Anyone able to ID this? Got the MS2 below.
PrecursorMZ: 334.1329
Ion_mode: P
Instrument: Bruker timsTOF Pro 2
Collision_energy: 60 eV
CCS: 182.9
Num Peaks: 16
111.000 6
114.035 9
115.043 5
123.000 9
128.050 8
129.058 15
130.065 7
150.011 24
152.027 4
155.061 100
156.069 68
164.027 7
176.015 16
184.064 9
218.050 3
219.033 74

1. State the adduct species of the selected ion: [M+H]+
2. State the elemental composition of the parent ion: C17H21ClN3O2+
3. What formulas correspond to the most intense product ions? 219.033 C11H8ClN2O+, 156.069 C10H8N2+, 111.000 C6H4Cl+
4. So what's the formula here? C17H20ClN3O2
5. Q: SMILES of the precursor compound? COCC(NC(=O)c1cc(C)n(-c2ccc(Cl)cc2)n1)C1CC1
